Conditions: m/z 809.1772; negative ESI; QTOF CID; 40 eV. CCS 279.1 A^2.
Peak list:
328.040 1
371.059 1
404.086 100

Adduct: [2M-H]-
Neutral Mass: 405.0936
Formula: C19H14F3N3O4
